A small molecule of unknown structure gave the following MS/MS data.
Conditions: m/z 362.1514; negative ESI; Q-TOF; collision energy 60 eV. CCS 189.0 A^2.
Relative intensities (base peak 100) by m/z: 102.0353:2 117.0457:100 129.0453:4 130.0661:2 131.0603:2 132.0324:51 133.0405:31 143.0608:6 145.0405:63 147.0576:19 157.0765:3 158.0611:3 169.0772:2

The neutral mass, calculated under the [M-H]- assumption, is 362.1514 + 1.0073 = 363.1587 Da.
How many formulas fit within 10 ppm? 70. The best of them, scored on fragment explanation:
C14H21N9OS -0.8 ppm, 100%
C21H21N3O3 +1.1 ppm, 100%
C18H22FN3O4 -2.1 ppm, 100%
C16H22ClN7O +3.4 ppm, 100%
Coverage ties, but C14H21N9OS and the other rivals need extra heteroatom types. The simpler C21H21N3O3 is right (+1.1 ppm; RDBE 13).
Product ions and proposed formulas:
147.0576 C8H7N2O-, loss of C13H13NO2
145.0405 C8H5N2O-, loss of C13H15NO2
133.0405 C7H5N2O-, loss of C14H15NO2
132.0324 C7H4N2O-, loss of C14H16NO2
117.0457 C7H5N2-, loss of C14H15NO3
Correct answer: CCc1ccccc1N1CC(C(=O)N2CC(=O)Nc3ccccc32)CC1=O with formula C21H21N3O3
